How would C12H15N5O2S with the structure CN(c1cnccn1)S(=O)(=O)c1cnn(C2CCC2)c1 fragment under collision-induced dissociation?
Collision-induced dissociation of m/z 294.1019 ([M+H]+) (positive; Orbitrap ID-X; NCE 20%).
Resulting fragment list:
Big peaks (30-100%): 294.1024 [C12H16N5O2S+] 185.0380 [C7H9N2O2S+]
Mid-size peaks (5-30%): 109.0634 [C5H7N3+] 203.0487 108.0556 [C5H6N3+]
Small peaks (0-5%): 172.0177 [C5H6N3O2S+] 230.1404 55.0542 [C4H7+]
